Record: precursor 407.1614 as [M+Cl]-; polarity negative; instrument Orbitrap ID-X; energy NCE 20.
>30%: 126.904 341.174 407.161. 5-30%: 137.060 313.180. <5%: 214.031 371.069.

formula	C22H28O5
fragments	341.174 C21H25O4-; 313.180 C20H25O3-; 137.060 C8H9O2-
class	Steroids and steroid derivatives / Hydroxysteroids
smiles	CC1CC2C3CCC4=CC(=O)C=CC4(C)C3C(=O)CC2(C)C1(O)C(=O)CO
name	meprednisone
